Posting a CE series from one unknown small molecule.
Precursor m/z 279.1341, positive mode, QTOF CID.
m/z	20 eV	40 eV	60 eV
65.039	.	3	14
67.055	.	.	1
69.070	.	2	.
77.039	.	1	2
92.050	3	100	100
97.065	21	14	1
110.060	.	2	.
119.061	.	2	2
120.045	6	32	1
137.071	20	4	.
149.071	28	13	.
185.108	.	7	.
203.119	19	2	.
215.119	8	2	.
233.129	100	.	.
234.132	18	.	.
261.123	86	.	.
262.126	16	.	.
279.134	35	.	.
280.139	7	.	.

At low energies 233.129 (C13H17N2O2+) dominates the spectrum; 92.050 (C6H6N+) does so at high energies.
- Which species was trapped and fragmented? [M+H]+
- Major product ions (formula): 261.123 C14H17N2O3+; 233.129 C13H17N2O2+; 203.119 C12H15N2O+; 149.071 C8H9N2O+; 137.071 C7H9N2O+; 120.045 C7H6NO+; 97.065 C6H9O+; 92.050 C6H6N+
- Deduce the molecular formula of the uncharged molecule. C14H18N2O4
- Proposed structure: Cc1cccc(C(=O)NCC2(C(=O)O)CCOCC2)n1
